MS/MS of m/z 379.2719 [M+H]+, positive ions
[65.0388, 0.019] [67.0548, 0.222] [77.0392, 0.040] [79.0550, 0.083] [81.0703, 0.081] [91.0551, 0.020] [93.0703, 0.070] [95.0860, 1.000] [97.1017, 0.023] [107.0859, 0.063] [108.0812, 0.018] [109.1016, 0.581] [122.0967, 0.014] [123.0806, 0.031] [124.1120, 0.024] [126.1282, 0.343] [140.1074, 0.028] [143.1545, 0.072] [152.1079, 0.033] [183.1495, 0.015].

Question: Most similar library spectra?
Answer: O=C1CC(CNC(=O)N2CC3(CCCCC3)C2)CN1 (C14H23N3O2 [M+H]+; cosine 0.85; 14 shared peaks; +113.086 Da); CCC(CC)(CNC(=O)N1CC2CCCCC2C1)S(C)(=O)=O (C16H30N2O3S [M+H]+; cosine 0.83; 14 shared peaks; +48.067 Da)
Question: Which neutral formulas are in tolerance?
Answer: C17H35FN4O4 (+1.0 ppm), C20H34N4O3 (+4.1 ppm), C25H34N2O (-6.6 ppm), C19H38O7 (+7.6 ppm), C22H35FN2O2 (-9.6 ppm); 19 CHNOPSFCl formulas within 10 ppm
Question: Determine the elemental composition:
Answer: C20H34N4O3
Question: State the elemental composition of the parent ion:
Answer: C20H35N4O3+
Question: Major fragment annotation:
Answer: 126.1282 C8H16N+, 109.1016 C8H13+, 95.0860 C7H11+, 79.0550 C6H7+, 67.0548 C5H7+
Question: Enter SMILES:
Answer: CNC(=O)NCC(=O)NCC1CCC(CNC(=O)C2CCC3CC3C2)CC1
Question: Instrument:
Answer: Bruker timsTOF Pro 2
Question: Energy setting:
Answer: 60 eV
